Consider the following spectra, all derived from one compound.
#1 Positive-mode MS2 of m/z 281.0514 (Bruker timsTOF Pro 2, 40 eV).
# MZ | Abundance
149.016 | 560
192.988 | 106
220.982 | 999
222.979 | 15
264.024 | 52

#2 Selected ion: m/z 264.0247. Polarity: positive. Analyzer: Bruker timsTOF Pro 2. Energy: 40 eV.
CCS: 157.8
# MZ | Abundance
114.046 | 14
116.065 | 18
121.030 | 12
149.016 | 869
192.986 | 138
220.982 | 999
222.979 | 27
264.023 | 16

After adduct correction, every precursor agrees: 280.0441 from 281.0514 as [M+H]+; 280.0440 from 264.0247 as [M+H-NH3]+.
Which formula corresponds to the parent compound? C13H13ClN2OS
Key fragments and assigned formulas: from the [M+H-NH3]+ precursor, 220.982 C11H6ClOS+, 192.986 C10H6ClS+
Any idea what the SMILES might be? NCCNC(=O)c1ccc(-c2ccc(Cl)cc2)s1
Name: N-(2-aminoethyl)-5-(4-chlorophenyl)thiophene-2-carboxamide
